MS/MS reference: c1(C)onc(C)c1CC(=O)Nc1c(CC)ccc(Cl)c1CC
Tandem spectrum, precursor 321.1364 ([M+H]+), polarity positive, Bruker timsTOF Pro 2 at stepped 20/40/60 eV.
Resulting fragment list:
mz,intensity,formula
110.0604,17,C6H8NO+
112.0760,8,C6H10NO+
119.0733,11,C8H9N+
132.0811,7,C9H10N+
147.1044,7,C10H13N+
154.0423,9,C8H9ClN+
177.0344,10,
182.0722,7,C10H13ClN+
192.0577,21,C11H11ClN+
321.1367,100,C17H22ClN2O2+
CCS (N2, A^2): 178.0
